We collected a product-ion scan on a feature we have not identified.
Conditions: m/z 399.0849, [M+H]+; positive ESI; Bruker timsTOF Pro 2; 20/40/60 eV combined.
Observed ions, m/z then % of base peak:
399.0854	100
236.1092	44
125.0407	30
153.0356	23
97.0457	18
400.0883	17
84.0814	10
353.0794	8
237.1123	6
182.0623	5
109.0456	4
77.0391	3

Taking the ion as [M+H]+, the neutral mass is 399.0849 - 1.0073 = 398.0776 Da.
Formula: C17H19FN2O4S2, +1.5 ppm, RDBE 9 (one of 229 candidates at 10 ppm).
Subformula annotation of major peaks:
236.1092 C13H15FNO2+, loss of C4H5NO2S2
153.0356 C8H6FO2+, loss of C9H14N2O2S2
125.0407 C7H6FO+, loss of C10H14N2O3S2
97.0457 C6H6F+, loss of C11H14N2O4S2
84.0814 C5H10N+, loss of C12H10FNO4S2; tetrahydropyridinium (piperidine type)
Product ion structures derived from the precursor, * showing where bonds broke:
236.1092 *C1CCN(C(C(=O)O)c2ccccc2F)CC1
153.0356 *C(C(=O)O)c1ccccc1F
97.0457 *c1ccccc1F
84.0814 *C1CCN(*)CC1
Structure: O=C(O)C(c1ccccc1F)N1CCC(NS(=O)(=O)c2cccs2)CC1 (C17H19FN2O4S2).
